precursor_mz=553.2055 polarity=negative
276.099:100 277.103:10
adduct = [2M-H]-
formula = C13H15N3O4
fragments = 276.099 C13H14N3O4-
instrument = Bruker timsTOF Pro 2
collision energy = 20 eV
ccs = 222.3
